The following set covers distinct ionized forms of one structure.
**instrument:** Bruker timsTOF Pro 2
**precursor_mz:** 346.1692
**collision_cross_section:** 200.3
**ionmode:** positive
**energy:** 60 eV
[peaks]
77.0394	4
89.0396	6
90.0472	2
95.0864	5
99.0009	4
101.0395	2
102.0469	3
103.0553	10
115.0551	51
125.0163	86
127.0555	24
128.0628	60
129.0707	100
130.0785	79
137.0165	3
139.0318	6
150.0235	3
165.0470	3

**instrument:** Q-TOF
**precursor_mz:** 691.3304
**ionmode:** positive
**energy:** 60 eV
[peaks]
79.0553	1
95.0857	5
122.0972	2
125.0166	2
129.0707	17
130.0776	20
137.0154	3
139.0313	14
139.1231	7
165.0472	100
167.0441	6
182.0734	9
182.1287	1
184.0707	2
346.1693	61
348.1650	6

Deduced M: 345.1619 from 346.1692 as [M+H]+, 345.1616 from 691.3304 as [2M+H]+.
Q: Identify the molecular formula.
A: C19H24ClN3O
Q: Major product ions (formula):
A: from the [2M+H]+ precursor, 182.0734 C10H13ClN+, 165.0472 C10H10Cl+, 139.0313 C8H8Cl+, 130.0776 C10H10+, 129.0707 C10H9+
Q: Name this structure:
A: 1-[(4-cyanocyclohexyl)methyl]-3-[(1r,3r)-3-(4-chlorophenyl)cyclobutyl]urea
Q: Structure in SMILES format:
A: N#CC1CCC(CNC(=O)NC2CC(c3ccc(Cl)cc3)C2)CC1
